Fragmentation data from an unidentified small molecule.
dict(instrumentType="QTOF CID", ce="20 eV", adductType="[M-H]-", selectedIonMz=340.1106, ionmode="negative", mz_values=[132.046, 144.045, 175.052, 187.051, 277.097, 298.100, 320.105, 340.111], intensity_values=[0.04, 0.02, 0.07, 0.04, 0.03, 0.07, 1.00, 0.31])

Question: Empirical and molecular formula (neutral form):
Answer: C18H16FN3O3
Question: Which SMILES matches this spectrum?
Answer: CC(=O)Nc1cc(C(=O)N2c3ccccc3CC2C(N)=O)ccc1F
